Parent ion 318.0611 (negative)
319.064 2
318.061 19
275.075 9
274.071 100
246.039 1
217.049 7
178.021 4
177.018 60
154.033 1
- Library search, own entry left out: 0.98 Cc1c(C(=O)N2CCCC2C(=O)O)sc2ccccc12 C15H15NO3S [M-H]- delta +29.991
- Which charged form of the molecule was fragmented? [M-H]-
- Possible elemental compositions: C16H14FNO3S (+1.7 ppm), C15H13NO7 (-2.6 ppm), C10H17Cl2F2N3O2 (+5.6 ppm), C15H17Cl2F2N (-7.0 ppm); 68 CHNOPSFCl formulas within 10 ppm
- Formula: C16H14FNO3S
- Fragment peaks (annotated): 274.071 C15H13FNOS-; 177.018 C10H6FS-
- Suggested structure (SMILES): O=C(O)C1CCCN1C(=O)c1ccc(-c2cccc(F)c2)s1
- Which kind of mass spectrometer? Bruker timsTOF Pro 2
- Collision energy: 20 eV
- Collision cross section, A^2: 178.3
